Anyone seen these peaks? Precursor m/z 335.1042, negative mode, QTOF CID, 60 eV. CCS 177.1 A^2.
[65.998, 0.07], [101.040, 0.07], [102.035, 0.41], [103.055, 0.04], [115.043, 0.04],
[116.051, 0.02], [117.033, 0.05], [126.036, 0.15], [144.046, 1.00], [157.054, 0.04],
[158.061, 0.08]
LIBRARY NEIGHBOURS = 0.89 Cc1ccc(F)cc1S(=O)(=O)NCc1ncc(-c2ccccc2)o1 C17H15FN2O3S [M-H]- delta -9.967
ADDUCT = [M-H]-
NEUTRAL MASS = 336.1110
CANDIDATE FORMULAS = C13H21ClF4O3 (-0.2 ppm), C19H16N2O4 (+1.4 ppm), C14H17ClN6O2 (+3.9 ppm), C11H20F4N2O3S (-4.8 ppm), C14H25ClN2OS2 (+5.3 ppm); 80 CHNOPSFCl formulas within 10 ppm
FORMULA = C19H16N2O4
PRECURSOR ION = C19H15N2O4-
FRAGMENTS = 144.046 C9H6NO-; 126.036 C9H4N-; 102.035 C7H4N-
NAME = 2-methyl-3-[2-(5-phenyl-1,2-oxazol-3-yl)acetamido]benzoic acid
SMILES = c1(C)c(NC(=O)Cc2cc(-c3ccccc3)on2)cccc1C(=O)O
